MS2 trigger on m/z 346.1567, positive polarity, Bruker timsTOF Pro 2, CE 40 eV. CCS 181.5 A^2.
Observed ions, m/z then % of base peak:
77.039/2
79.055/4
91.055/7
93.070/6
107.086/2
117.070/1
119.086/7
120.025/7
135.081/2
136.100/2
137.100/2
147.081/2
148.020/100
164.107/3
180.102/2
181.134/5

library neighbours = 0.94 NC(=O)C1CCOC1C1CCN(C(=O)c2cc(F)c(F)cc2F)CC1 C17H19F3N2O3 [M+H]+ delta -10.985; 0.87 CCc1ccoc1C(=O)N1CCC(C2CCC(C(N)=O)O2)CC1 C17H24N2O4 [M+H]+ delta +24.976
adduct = [M+H]+
formula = C18H20FN3O3
fragments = 181.134 C10H17N2O+, 148.020 C8H3FNO+, 120.025 C7H3FN+, 119.086 C9H11+, 93.070 C7H9+
smiles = N#Cc1cc(C(=O)N2CCC(C3OCCC3C(N)=O)CC2)ccc1F
